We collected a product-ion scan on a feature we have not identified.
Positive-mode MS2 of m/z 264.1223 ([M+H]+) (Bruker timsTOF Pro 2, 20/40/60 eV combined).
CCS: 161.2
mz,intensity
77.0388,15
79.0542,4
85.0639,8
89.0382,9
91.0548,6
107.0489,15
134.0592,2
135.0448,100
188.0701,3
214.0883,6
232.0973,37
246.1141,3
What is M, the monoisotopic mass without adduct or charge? 263.1158
Any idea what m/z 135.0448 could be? C8H7O2+
Substructure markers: 91.0548 = benzyl/tropylium; 77.0388 = phenyl
What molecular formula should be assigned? C14H17NO4
Predicted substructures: carboxylic acid, amide, methoxy, benzene ring
Inferred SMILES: COC(C(=O)NCc1cccc(C(=O)O)c1)C1CC1
